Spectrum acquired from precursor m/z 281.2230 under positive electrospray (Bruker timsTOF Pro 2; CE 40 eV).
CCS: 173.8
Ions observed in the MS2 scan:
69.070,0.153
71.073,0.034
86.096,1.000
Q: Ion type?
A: [M+H-NH3]+
Q: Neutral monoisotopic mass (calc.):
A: 297.2416
Q: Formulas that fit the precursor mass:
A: C16H31N3O2 (+2.2 ppm), C9H28FN9O (+7.4 ppm)
Q: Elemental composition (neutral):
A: C16H31N3O2
Q: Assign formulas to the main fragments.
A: 86.096 C5H12N+, 71.073 C4H9N+, 69.070 C5H9+
Q: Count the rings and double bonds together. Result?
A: 3
Q: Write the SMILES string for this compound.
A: CC(C)(C)C(NC(=O)NCC1CCCCCCC1)C(N)=O
